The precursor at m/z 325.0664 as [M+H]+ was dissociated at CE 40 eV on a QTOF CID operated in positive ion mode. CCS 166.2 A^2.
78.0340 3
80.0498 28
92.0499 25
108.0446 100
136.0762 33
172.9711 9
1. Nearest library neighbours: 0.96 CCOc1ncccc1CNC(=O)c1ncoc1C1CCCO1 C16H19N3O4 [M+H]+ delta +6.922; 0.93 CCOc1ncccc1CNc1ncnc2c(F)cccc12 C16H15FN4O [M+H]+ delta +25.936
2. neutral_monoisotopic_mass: 324.0586
3. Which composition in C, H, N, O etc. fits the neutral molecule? C13H17BrN4O
4. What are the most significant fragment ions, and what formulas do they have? 172.9711 C5H6BrN2+; 136.0762 C8H10NO+; 108.0446 C6H6NO+; 92.0499 C6H6N+; 80.0498 C5H6N+; 78.0340 C5H4N+
5. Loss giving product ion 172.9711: C8H12N2O
6. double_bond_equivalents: 7
7. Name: [(4-bromo-1-methyl-1H-pyrazol-3-yl)methyl][(2-ethoxypyridin-3-yl)methyl]amine
8. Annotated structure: CCOc1ncccc1CNCc1nn(C)cc1Br
